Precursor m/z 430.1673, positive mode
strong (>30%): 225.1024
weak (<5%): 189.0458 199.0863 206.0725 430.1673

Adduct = [M+H]+
Formula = C24H20FN5O2
Fragments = 225.1024 C14H13N2O+; 206.0725 C10H9FN3O+
Groups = amide; benzene ring; pyridine; pyrazole; aryl fluoride
Smiles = CC(NC(=O)c1cn[nH]c1-c1ccccc1F)c1ccc(NC(=O)c2ccncc2)cc1
Instrument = Orbitrap ID-X
Collision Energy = NCE 15%
